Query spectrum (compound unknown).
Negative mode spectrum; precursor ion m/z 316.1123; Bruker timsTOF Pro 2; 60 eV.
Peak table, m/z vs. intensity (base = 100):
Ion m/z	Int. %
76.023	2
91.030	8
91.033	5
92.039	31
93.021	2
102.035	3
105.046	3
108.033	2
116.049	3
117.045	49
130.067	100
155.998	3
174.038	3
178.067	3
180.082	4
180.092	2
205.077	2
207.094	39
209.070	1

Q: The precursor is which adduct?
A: [M-H]-
Q: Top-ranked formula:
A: C16H19N3O2S
Q: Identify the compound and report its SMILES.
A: c1cccc2c1C(CNc1ccc(S(=O)(=O)N(C)C)cn1)C2
